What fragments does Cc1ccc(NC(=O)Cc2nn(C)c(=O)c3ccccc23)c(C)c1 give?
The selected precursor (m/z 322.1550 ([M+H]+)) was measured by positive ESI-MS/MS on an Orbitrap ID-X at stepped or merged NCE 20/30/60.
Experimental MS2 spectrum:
strong (>30%): 146.0596 173.0709 201.0659
medium (5-30%): 122.0962 145.0517 145.0756 155.0598 304.1450 322.1555
weak (<5%): 91.0538 103.0537 107.0724 116.0490 118.0646 130.0282 144.0439
